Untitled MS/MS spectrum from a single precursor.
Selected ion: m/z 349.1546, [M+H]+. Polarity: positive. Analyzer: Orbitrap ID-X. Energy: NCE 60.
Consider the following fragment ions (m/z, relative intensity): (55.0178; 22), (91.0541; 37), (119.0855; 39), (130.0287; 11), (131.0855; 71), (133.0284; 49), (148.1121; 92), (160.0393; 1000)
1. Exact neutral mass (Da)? 348.1474
2. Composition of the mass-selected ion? C21H21N2O3+
3. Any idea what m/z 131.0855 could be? C10H11+
4. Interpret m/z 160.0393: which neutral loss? C12H15NO
5. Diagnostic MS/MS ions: 91.0541 = benzyl/tropylium
6. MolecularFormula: C21H20N2O3
7. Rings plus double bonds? 13
8. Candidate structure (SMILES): C(CC(=O)N1Cc2ccccc2C(C)C1)N1C(=O)c2ccccc2C1=O
